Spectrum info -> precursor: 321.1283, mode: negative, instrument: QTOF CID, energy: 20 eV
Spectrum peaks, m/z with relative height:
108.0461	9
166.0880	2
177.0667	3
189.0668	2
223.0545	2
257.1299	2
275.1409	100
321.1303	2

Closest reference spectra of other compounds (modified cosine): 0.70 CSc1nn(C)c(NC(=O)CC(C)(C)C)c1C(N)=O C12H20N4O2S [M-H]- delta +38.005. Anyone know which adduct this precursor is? [M-H]-. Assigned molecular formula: C16H22N2O3S. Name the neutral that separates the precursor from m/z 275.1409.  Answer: CH2S. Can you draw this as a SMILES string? CC(C)(C)CC(=O)N1CSCC1C(=O)Nc1ccccc1O.
